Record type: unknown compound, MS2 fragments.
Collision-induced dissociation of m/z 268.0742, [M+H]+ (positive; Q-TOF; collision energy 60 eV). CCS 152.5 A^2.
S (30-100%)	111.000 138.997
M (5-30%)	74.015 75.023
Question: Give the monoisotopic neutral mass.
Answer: 267.0662
Question: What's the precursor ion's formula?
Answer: C13H15ClNO3+
Question: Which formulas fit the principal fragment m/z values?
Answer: 111.000 C6H4Cl+, 75.023 C6H3+, 74.015 C6H2+
Question: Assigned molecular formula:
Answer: C13H14ClNO3
Question: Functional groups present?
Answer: carboxylic acid, amide, benzene ring, piperidine, aryl chloride
Question: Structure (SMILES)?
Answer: O=C(O)C1CCCN(C(=O)c2ccccc2Cl)C1
Question: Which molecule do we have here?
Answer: 1-(2-chlorobenzoyl)piperidine-3-carboxylic acid
